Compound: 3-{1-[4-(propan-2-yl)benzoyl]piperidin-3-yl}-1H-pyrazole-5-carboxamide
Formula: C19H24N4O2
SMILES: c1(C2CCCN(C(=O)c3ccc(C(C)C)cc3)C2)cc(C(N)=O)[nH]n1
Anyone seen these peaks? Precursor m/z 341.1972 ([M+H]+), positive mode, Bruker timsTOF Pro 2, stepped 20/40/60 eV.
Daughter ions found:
High (>30%) at m/z 147.0810 [C10H11O+]; 341.1978 [C19H25N4O2+].
Mid (5-30%) at m/z 91.0546 [C7H7+]; 324.1710 [C19H22N3O2+]; 119.0859 [C9H11+].
Low (<5%) at m/z 117.0703 [C9H9+]; 104.0623 [C8H8+]; 132.0574 [C7H6N3+].
